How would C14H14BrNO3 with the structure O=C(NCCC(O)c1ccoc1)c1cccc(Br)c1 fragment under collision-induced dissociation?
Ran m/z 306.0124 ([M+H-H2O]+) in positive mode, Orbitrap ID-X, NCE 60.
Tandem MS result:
strong (>30%): 79.0538 [C6H7+] 95.0487 [C6H7O+] 182.9436 [C7H4BrO+]
medium (5-30%): 107.0487 [C7H7O+] 172.9593 77.0382 [C6H5+]
weak (<5%): 53.0383 [C4H5+] 94.0409 [C6H6O+]
